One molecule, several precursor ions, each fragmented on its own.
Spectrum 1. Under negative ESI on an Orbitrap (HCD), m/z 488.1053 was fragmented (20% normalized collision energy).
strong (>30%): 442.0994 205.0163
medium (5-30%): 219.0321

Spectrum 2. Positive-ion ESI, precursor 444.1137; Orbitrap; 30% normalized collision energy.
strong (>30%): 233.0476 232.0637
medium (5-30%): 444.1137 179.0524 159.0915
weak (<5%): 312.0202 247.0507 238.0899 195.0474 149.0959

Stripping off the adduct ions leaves 443.1071 from 488.1053 as [M+HCOO]-; 443.1064 from 444.1137 as [M+H]+.
Elemental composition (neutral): C22H22ClN3O3S. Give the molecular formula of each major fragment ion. from the [M+H]+ precursor, 233.0476 C12H10ClN2O+; 232.0637 C12H11ClN3+; 195.0474 C10H11O2S+; 179.0524 C10H11OS+; 159.0915 C10H11N2+. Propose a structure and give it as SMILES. O=S(=O)(NCCn1nc(-c2ccc(Cl)cc2)ccc1=O)c1ccc2c(c1)CCCC2.
